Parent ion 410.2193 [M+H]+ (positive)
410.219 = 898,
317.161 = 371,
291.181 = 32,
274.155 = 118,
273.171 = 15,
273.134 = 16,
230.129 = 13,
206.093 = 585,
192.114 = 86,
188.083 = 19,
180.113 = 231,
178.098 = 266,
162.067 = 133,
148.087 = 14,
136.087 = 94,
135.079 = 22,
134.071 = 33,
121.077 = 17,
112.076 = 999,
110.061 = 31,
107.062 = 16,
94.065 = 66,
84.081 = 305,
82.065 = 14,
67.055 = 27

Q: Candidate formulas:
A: C22H27N5O3 (+1.5 ppm), C19H33F2NO4S (+5.3 ppm), C17H25F2N9O (-7.3 ppm); 64 CHNOPSFCl formulas within 10 ppm
Q: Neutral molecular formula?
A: C22H27N5O3
Q: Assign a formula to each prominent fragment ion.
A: 317.161 C16H21N4O3+, 274.155 C15H20N3O2+, 206.093 C10H12N3O2+, 180.113 C9H14N3O+, 178.098 C9H12N3O+, 162.067 C8H8N3O+, 112.076 C6H10NO+, 84.081 C5H10N+
Q: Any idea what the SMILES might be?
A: O=C(Nc1ccc(N2CCOCC2)nc1)C1CCN(C(=O)Nc2ccccc2)CC1
Q: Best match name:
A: N4-[6-(morpholin-4-yl)pyridin-3-yl]-N1-phenylpiperidine-1,4-dicarboxamide
Q: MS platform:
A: Bruker timsTOF Pro 2
Q: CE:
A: stepped 20/40/60 eV
Q: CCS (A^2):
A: 190.7
